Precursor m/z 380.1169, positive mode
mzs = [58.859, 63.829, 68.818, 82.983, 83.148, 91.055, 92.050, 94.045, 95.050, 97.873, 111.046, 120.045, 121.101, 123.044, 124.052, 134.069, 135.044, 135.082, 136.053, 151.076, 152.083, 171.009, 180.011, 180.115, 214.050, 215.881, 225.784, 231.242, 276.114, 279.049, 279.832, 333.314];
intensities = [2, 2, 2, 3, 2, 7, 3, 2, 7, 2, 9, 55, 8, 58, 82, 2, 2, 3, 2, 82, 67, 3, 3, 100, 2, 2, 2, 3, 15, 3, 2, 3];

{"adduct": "[M+H]+", "candidate_formulas": "C18H21NO6S (+1.8 ppm), C13H22ClF4N3OS (-3.2 ppm), C19H22FNO2S2 (+5.3 ppm), C11H26NO9PS (+8.0 ppm); 123 CHNOPSFCl formulas within 10 ppm", "formula": "C18H21NO6S", "smiles": "CCOc1cc(S(=O)(=O)Nc2cccc(C(=O)O)c2)c(OCC)cc1C", "instrument": "Bruker timsTOF Pro 2", "collision_energy": "40 eV", "ccs": "197.4"}
